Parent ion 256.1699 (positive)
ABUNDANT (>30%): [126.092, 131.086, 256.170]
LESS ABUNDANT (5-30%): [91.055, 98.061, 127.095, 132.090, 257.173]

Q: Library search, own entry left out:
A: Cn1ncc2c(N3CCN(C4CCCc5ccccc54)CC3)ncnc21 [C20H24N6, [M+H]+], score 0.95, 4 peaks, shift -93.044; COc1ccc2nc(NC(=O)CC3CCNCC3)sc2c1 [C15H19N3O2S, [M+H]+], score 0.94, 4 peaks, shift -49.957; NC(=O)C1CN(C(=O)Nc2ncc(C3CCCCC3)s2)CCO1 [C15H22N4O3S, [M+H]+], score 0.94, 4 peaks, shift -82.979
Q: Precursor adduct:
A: [M+H-CH3OH]+
Q: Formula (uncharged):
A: C18H25NO2
Q: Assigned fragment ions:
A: 131.086 C10H11+, 126.092 C7H12NO+, 98.061 C5H8NO+
Q: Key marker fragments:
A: 91.055 = benzyl/tropylium
Q: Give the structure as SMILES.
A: c1cccc(C2CC2CNC(=O)C2(CCOC)CCC2)c1
Q: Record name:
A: 1-(2-methoxyethyl)-N-[(2-phenylcyclopropyl)methyl]cyclobutane-1-carboxamide
Q: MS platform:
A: Bruker timsTOF Pro 2
Q: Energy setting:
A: 20 eV
Q: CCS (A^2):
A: 163.2
